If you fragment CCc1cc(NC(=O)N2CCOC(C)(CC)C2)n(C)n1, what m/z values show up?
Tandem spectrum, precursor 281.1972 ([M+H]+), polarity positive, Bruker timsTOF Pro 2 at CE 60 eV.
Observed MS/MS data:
{"mz": 81.045, "int": 5}, {"mz": 83.025, "int": 7}, {"mz": 96.056, "int": 19}, {"mz": 122.036, "int": 18}, {"mz": 124.051, "int": 100}
{"mz": 136.051, "int": 6}, {"mz": 137.059, "int": 16}, {"mz": 152.083, "int": 43}
Ion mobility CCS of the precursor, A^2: 173.1
